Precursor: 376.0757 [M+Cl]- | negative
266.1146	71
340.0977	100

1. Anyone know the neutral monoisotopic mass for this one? 341.1059
2. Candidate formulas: C9H20ClF4N5S (-0.3 ppm), C11H17F6NO4 (+0.4 ppm), C15H15N7OS (+1.2 ppm), C12H16FN7O2S (-2.1 ppm), C14H17ClFN5O2 (+2.4 ppm); 39 CHNOPSFCl formulas within 5 ppm
3. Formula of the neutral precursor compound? C15H15N7OS
4. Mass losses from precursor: ClH (hydrogen chloride) to 340.0977
5. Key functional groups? amide, thioether, pyridine, pyrimidine
6. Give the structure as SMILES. Cc1cc(C)n2nc(SCC(=O)NN=Cc3cccnc3)nc2n1
7. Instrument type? Orbitrap ID-X
8. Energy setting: 20% (normalized)
